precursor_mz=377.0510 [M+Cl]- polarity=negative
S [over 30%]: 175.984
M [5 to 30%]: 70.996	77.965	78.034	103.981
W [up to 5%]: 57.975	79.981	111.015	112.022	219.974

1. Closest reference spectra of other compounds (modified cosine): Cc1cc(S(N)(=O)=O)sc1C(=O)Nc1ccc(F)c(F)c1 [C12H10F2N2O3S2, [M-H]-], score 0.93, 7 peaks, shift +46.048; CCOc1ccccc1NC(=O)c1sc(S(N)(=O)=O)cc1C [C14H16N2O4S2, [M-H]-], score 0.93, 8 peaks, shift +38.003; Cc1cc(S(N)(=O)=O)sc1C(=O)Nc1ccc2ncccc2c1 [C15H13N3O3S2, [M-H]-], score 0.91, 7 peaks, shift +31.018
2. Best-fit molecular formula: C13H18N4O3S2
3. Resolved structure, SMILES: Cc1cc(S(N)(=O)=O)sc1C(=O)NCCCn1ccnc1C
4. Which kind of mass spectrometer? Orbitrap ID-X
5. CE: NCE 60
